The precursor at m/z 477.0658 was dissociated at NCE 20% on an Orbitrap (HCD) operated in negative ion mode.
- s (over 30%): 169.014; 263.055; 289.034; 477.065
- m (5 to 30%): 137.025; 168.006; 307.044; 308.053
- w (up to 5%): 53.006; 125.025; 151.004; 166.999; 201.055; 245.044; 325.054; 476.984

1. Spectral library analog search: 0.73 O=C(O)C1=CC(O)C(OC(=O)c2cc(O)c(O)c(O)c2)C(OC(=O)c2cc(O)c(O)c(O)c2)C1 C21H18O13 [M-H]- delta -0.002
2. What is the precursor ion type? [M-H]-
3. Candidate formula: C21H18O13
4. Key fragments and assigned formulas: 289.034 C14H9O7-, 263.055 C13H11O6-, 169.014 C7H5O5-
5. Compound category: Benzoic acids and derivatives
6. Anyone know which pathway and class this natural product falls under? Shikimates and Phenylpropanoids; Phenolic acids (C6-C1)
7. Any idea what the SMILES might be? O=C(O)C1=CC(OC(=O)c2cc(O)c(O)c(O)c2)C(O)C(OC(=O)c2cc(O)c(O)c(O)c2)C1
8. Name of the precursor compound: 3,5-Di-O-galloylshikimic acid
9. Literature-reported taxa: Castanopsis sieboldii, Castanopsis cuspidata
